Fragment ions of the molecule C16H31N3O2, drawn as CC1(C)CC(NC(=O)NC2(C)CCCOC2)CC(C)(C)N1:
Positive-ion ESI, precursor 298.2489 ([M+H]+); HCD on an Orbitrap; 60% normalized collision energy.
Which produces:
57.034 0.043 = C3H5O+, 58.065 1.000 = C3H8N+, 81.070 0.072 = C6H9+, 84.080 0.287 = C5H10N+, 99.080 0.045 = C6H11O+, 146.071 0.041.
